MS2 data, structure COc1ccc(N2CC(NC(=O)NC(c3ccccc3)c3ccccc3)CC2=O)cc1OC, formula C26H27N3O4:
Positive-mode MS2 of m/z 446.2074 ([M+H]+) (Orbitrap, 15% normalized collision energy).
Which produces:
+++ [over 30%] at m/z 167.0854 220.0970.
++ [5 to 30%] at m/z 227.1179 237.1222 446.2074.
